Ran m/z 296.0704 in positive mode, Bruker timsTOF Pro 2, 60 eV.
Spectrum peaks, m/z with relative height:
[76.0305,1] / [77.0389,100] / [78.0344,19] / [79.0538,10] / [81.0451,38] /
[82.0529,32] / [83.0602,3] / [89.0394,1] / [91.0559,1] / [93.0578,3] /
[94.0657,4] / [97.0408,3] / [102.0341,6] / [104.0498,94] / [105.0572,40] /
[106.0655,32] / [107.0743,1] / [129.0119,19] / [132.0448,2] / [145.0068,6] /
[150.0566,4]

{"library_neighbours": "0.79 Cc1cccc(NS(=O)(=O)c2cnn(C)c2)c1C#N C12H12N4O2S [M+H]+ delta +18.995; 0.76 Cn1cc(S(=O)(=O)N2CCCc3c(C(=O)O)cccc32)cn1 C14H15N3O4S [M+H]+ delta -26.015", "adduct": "[M+H]+", "formula": "C12H13N3O4S", "fragments": "105.0572 C7H7N+, 104.0498 C7H6N+, 82.0529 C4H6N2+, 81.0451 C4H5N2+, 77.0389 C6H5+", "diagnostic_ions": "77.0389 = phenyl", "smiles": "Cc1ccc(NS(=O)(=O)c2cnn(C)c2)cc1C(=O)O"}
